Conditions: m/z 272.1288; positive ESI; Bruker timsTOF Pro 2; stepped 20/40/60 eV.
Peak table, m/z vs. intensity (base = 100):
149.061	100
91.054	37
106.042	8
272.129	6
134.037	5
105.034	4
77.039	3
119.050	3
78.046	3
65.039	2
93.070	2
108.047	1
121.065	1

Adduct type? [M+H]+
Neutral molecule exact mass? 271.1208
Top-ranked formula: C16H17NO3
Functional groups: amide, methoxy, benzene ring
Proposed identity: 2-methoxy-N-(4-methoxyphenyl)-3-methylbenzamide
Assigned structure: COc1ccc(NC(=O)c2cccc(C)c2OC)cc1
